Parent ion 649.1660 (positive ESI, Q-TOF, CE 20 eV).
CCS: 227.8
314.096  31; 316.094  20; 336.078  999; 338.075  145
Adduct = [2M+Na]+
Formula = C15H17ClFNO3
